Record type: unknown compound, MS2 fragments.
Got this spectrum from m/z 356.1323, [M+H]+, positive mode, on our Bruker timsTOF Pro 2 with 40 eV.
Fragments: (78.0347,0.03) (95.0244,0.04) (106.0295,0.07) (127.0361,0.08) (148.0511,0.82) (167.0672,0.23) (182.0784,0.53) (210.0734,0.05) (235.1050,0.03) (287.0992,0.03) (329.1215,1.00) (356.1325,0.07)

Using [M+H]+, the arithmetic 356.1323 - 1.0073 gives 355.1250 Da for M.
Tolerance 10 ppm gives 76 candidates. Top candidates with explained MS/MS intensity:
C18H15F2N5O +1.6 ppm, 99%
C12H17N7O6 +2.8 ppm, 76%
C10H19F2N7O3S +3.4 ppm, 69%
C12H25N3O5S2 +4.1 ppm, 66%
C15H22ClN5OS +4.7 ppm, 67%
Top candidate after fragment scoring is C18H15F2N5O at +1.6 ppm with RDBE 13.
Major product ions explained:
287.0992 C16H13F2N2O+, loss of C2H3N3
210.0734 C11H10F2NO+, loss of C7H6N4
182.0784 C10H10F2N+, loss of C8H6N4O
167.0672 C10H9F2+, loss of C8H7N5O
127.0361 C7H5F2+, loss of C11H11N5O
106.0295 C6H4NO+, loss of C12H12F2N4
Match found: C18H15F2N5O / N1(C(=O)c2ccc(-n3cncn3)nc2)CCC(c2c(F)cccc2F)C1
